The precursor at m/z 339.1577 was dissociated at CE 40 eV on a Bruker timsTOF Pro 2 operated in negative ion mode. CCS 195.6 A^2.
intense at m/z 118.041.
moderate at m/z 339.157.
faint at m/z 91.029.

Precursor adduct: [M-H]-. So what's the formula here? C17H20N6O2. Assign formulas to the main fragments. 118.041 C6H4N3-. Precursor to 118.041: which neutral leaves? C11H15N3O2. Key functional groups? amide; pyridine; imidazole; pyrazole. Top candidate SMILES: O1CCCC(CNC(=O)c2ccc3nc[nH]c3n2)C1c1ccnn1C.
